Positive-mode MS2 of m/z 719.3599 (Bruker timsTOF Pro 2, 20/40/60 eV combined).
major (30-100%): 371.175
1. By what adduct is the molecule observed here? [2M+Na]+
2. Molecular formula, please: C19H25FN2O3
